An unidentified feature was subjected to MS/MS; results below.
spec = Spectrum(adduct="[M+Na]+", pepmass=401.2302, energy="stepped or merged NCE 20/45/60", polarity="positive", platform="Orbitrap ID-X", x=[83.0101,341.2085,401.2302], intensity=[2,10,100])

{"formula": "C22H34O5", "smiles": "CC(=O)OCC1=CCC2C(C)(C)CCCC2(C)C12CCC(C)(CC(=O)O)O2", "name": "17-Acetoxygrindelic acid", "main_family": "Asteraceae"}
